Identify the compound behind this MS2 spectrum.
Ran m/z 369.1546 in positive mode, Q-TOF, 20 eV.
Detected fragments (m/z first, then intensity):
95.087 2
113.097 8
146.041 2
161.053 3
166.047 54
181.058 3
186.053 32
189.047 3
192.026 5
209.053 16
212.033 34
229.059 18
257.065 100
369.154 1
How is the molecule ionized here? [M+H]+. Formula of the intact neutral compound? C17H19F3N4O2. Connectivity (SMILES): FC(F)(F)c1ccccc1-n1cc(C(=O)NC2(CC)CCOCC2)nn1.
